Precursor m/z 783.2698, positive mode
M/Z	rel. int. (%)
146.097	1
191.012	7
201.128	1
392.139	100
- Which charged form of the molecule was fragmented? [2M+H]+
- Exact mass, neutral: 391.1308
- Molecular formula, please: C20H17F4N3O
- double_bond_equivalents: 12
- Which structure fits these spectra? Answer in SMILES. Cc1ccc(C)c(-n2ncc(NC(=O)c3ccc(F)cc3C(F)(F)F)c2C)c1
- Give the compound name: N-[1-(2,5-dimethylphenyl)-5-methyl-1H-pyrazol-4-yl]-4-fluoro-2-(trifluoromethyl)benzamide
- Instrument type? Bruker timsTOF Pro 2
- Collision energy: 20/40/60 eV combined
- Collision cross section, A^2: 278.2
